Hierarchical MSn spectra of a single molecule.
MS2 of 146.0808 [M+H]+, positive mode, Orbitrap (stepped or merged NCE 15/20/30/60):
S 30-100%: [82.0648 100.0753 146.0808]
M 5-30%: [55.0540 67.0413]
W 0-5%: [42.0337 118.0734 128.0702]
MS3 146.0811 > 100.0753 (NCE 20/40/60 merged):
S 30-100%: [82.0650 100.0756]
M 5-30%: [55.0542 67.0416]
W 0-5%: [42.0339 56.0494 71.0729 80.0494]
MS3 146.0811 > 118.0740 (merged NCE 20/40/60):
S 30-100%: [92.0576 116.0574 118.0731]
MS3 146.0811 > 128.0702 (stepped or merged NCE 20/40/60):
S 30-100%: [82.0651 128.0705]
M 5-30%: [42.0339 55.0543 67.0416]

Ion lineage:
C6H12NO3+ -(CH2O2)-> C5H10NO+
C6H12NO3+ -(H2O)-> C6H10NO2+
1. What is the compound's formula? C6H11NO3
2. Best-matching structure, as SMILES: CC1(C(=O)O)CC(O)CN1
3. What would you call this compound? 4-Hydroxy-2-methylpyrrolidine-2-carboxylic acid
